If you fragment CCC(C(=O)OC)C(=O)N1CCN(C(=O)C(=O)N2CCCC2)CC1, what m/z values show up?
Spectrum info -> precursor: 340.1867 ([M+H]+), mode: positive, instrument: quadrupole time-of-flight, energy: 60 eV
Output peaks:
strong (>30%): 98.060 [C5H8NO+]
medium (5-30%): 113.071 [C5H9N2O+] 97.029 [C5H5O2+] 70.066 [C4H8N+] 68.998 [C3HO2+]
weak (<5%): 169.098 [C8H13N2O2+] 85.076 [C4H9N2+] 84.069 [C4H8N2+] 83.061 [C4H7N2+] 71.061 [C3H7N2+]
